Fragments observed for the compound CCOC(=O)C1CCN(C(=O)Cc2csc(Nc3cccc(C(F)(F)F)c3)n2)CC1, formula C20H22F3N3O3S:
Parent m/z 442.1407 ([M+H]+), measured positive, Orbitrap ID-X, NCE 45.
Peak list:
strong (>30%): 112.0756 [C6H10NO+] 158.1174 [C8H16NO2+] 257.0354 [C11H8F3N2S+]
medium (5-30%): 84.0807 [C5H10N+] 128.0704 [C6H10NO2+] 156.1018 [C8H14NO2+] 184.0969 [C9H14NO3+] 285.0304 [C12H8F3N2OS+]
